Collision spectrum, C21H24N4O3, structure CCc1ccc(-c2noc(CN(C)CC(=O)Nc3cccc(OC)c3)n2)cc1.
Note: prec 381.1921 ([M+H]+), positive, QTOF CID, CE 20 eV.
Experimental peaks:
136.076;279 "C8H10NO+"
159.092;68 "C10H11N2+"
207.113;1000 "C11H15N2O2+"
230.129;133 "C13H16N3O+"
381.193;22 "C21H25N4O3+"
Ion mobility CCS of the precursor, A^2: 199.4
